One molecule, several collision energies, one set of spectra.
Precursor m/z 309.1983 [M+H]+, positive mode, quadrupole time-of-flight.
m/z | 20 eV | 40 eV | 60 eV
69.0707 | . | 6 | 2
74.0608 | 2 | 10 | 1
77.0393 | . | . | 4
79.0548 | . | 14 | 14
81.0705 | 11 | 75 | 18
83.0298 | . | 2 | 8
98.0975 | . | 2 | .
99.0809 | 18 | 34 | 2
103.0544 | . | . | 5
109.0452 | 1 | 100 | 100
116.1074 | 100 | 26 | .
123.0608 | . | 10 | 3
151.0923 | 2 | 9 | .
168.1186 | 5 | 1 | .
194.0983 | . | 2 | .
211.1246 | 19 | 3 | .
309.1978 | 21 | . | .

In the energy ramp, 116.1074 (C6H14NO+) starts as the base peak and 109.0452 (C7H6F+) ends as it.
1. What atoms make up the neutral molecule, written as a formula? C17H25FN2O2
2. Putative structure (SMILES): O1CCC(NC(=O)NCC(C)(C)c2cccc(F)c2)CC1C
3. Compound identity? 1-[2-(3-fluorophenyl)-2-methylpropyl]-3-(2-methyloxan-4-yl)urea
